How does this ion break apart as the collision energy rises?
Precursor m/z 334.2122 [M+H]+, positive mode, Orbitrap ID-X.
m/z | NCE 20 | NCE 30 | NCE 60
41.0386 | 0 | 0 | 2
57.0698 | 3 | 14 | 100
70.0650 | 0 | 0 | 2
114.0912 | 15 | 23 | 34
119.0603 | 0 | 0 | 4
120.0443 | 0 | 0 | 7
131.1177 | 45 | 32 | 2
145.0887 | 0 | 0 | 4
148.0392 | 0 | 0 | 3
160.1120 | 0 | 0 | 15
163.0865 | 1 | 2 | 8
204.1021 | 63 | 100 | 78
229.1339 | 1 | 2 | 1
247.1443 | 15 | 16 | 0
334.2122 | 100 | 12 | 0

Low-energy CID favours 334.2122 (C18H28N3O3+), whereas high-energy CID favours 57.0698 (C4H9+).
{"fragments": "247.1443 C14H19N2O2+, 204.1021 C12H14NO2+, 160.1120 C11H14N+, 131.1177 C6H15N2O+, 114.0912 C6H12NO+, 57.0698 C4H9+", "formula": "C18H27N3O3", "smiles": "CC(C)(C)C(=O)Nc1ccccc1C(=O)NCCN1CCOCC1"}
